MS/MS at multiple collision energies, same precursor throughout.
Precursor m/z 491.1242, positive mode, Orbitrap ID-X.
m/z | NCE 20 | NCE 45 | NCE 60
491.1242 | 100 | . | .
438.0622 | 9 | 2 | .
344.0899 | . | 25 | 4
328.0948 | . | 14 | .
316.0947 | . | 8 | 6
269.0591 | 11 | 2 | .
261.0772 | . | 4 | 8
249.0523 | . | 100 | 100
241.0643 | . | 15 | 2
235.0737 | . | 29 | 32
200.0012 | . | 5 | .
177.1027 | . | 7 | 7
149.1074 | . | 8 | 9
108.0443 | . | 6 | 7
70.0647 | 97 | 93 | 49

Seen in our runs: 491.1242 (C24H22F3N2O4S+) tops the low-energy scan, 249.0523 (C14H8F3O+) tops the high-energy scan.
Which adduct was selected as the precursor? [M+H]+. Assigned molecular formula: C24H21F3N2O4S. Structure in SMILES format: O=C(Cn1cc(S(=O)(=O)N2CCCC2)ccc1=O)c1ccc(-c2cccc(C(F)(F)F)c2)cc1. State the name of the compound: TBOPP.
